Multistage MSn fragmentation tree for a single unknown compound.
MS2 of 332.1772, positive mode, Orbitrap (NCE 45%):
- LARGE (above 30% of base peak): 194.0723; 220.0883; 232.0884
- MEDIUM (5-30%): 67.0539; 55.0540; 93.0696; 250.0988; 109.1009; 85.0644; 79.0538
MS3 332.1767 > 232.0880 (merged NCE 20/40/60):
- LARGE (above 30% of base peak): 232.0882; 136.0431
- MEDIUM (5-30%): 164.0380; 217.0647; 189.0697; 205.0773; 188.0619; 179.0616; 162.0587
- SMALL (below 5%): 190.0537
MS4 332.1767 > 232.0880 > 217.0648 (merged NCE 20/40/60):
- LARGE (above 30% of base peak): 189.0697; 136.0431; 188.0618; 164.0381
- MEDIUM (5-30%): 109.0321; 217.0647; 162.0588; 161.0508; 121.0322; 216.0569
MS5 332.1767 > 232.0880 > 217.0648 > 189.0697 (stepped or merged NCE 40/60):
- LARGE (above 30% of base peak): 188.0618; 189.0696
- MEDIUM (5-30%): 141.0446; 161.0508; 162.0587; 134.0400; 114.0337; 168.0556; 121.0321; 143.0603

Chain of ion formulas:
C18H23FN3O2+ -(C6H12O)-> C12H11FN3O+ -(CH3)-> C11H8FN3O+ -(CO)-> C10H8FN3+
- Anyone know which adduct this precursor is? [M+H]+
- Deduce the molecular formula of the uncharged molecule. C18H22FN3O2
- Write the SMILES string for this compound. COc1ccc2c(NC3CCOC4(CCCC4)C3)ncnc2c1F
